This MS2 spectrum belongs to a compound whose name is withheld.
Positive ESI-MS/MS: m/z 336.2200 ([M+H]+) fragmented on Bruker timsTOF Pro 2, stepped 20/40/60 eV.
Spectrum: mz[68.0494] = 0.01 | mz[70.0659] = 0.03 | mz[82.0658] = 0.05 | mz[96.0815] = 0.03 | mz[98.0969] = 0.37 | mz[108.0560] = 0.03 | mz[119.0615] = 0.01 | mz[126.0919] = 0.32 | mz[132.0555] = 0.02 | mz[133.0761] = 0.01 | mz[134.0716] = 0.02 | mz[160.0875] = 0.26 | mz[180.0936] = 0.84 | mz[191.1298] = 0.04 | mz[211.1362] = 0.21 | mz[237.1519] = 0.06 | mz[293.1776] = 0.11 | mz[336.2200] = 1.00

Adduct [M+H]+ -> M = 336.2200 - 1.0073 = 335.2127 Da
Q: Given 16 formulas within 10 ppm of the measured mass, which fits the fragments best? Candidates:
C17H26FN5O +1.7 ppm, 100%
C17H29N5S -4.9 ppm, 63%
C20H25N5 +5.2 ppm, 100%
C12H29N7O2S +7.1 ppm, 84%
In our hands C17H26FN5O and C20H25N5 covered the product ions equally; we went with C17H26FN5O (+1.7 ppm, RDBE 7).
Breaking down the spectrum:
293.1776 C15H22FN4O+, loss of C2H5N
211.1362 C10H16FN4+, loss of C7H11NO
180.0936 C9H11FN3+, loss of C8H16N2O
126.0919 C7H12NO+, loss of C10H15FN4
98.0969 C6H12N+, loss of C11H15FN4O
Structure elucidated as CC1NCCCC1C(=O)N(C)CC1CC(F)CN1c1ccncn1; its formula is C17H26FN5O.
The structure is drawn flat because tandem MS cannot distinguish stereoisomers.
